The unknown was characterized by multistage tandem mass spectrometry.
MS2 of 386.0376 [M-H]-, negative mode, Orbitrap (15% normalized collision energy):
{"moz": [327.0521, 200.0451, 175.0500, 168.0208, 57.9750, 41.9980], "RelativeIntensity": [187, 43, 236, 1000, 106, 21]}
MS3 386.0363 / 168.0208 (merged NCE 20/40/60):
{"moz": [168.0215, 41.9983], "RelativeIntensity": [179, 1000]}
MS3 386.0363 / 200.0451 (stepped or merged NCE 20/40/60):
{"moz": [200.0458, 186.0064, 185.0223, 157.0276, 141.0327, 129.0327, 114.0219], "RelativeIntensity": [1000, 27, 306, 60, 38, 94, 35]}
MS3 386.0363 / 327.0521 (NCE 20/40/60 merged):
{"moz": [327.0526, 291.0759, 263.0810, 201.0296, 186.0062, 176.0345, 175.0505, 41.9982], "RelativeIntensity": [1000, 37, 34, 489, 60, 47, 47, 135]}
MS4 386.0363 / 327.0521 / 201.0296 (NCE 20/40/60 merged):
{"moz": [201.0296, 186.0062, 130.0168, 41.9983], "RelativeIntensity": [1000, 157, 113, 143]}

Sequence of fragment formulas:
C18H13ClN3O3S-, minus CHNS gives C17H12ClN2O3-
{"formula": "C18H14ClN3O3S", "smiles": "Cc1ccc(C(=O)NC(=S)Nc2ccc3c(c2)C(=O)N(C)C3=O)cc1Cl", "name": "N-(3-chloro-4-methylbenzoyl)-N'-(2-methyl-1,3-dioxo-2,3-dihydro-1H-isoindol-5-yl)thiourea"}
